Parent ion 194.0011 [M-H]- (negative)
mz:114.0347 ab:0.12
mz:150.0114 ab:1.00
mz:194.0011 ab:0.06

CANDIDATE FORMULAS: C8H6NO3P (-0.8 ppm), C9H6ClNO2 (-1.7 ppm), C7H2FN3O3 (+1.8 ppm); 5 CHNOPSFCl formulas within 5 ppm
FORMULA: C9H6ClNO2
GROUPS: carboxylic acid, benzene ring, indole, aryl chloride
SMILES: O=C(O)c1cc2ccc(Cl)cc2[nH]1
NAME: 6-Chloroindole-2-carboxylic acid
INSTRUMENT: Orbitrap ID-X
COLLISION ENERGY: merged NCE 20/30/60
